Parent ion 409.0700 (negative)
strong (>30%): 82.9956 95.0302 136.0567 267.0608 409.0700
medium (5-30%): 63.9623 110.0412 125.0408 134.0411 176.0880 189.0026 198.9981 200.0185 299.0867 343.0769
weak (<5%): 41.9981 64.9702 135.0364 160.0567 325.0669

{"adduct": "[M-H]-", "formula": "C18H19FN2O4S2", "precursor_ion": "C18H18FN2O4S2-", "groups": "amide, methoxy, sulfonamide, benzene ring, piperidine, pyrrolidine, thiophene", "smiles": "COc1ccc(F)cc1S(=O)(=O)N1CC2CC1CC2NC(=O)c1cccs1", "instrument": "Orbitrap ID-X, MSn scans merged into one pseudo-MS2", "collision_energy": "merged NCE 20/30/40/60"}
